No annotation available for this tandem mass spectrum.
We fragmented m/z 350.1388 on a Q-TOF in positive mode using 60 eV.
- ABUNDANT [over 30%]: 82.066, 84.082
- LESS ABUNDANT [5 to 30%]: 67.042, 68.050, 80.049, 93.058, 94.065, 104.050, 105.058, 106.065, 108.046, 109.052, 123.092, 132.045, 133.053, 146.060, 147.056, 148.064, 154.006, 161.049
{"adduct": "[M+H]+", "neutral_mass": "349.1306", "precursor_ion": "C16H21ClN5O2+", "fragments": "154.006 C7H5ClNO+; 84.082 C5H10N+; 82.066 C5H8N+", "diagnostic_ions": "84.082 = tetrahydropyridinium (piperidine type)", "formula": "C16H20ClN5O2", "rdbe": "9", "groups": "amide; secondary amine; benzene ring; piperidine; aryl chloride", "smiles": "CCOc1c(Cl)cccc1NC(=O)c1cn(C2CCNCC2)nn1"}
